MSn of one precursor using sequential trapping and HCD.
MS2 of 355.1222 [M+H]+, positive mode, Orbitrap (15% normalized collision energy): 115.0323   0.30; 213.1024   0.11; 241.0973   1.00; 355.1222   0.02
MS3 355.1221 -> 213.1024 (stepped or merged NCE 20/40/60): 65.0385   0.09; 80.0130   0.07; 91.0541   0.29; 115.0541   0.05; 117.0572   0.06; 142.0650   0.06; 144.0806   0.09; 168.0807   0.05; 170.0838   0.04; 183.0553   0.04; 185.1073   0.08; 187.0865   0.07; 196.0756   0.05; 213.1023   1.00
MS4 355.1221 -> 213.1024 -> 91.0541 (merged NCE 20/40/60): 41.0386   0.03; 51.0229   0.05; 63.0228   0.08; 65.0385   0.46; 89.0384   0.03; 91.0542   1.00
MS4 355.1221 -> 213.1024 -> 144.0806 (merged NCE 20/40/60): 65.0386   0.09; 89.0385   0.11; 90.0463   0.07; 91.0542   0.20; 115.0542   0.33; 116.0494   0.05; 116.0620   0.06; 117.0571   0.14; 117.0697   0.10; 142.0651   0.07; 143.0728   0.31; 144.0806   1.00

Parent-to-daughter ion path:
C18H19N4O2S+ -(C5H6N2OS)-> C13H13N2O+ -(C6H6N2O)-> C7H7+
FORMULA	C18H18N4O2S
SMILES	Cc1ccc(-c2ccc(=O)n(C(C)C(=O)Nc3ncc(C)s3)n2)cc1
